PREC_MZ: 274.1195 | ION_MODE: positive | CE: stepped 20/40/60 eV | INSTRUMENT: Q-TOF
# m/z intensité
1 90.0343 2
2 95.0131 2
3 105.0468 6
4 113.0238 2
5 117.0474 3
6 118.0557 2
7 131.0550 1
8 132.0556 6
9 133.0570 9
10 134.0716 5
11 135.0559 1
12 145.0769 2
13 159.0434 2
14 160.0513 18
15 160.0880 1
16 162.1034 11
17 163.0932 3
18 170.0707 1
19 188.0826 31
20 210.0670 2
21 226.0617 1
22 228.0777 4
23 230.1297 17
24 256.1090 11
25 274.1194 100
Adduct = [M+H]+
Formula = C14H15N3O3
Smiles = CCn1ncc2ccc(NC(=O)C3(C(=O)O)CC3)cc21
